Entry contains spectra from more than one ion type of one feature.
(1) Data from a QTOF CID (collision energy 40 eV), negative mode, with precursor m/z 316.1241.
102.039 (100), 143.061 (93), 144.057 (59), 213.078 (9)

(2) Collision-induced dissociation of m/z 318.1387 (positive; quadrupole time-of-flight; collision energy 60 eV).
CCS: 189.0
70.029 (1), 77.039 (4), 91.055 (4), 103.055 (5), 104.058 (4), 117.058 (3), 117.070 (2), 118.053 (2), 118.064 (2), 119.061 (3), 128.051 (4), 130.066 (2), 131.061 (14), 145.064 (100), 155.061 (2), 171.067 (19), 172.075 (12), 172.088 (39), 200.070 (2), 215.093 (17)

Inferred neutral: 317.1314 from 316.1241 as [M-H]-; 317.1314 from 318.1387 as [M+H]+
- Based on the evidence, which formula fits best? C15H19N5OS
- Key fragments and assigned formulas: from the [M-H]- precursor, 213.078 C11H9N4O-; 144.057 C8H6N3-; 143.061 C9H7N2-; 102.039 C4H8NS-
- Suggested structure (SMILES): CC(NC(=O)N1CCSCC1)c1ccc(-n2cncn2)cc1
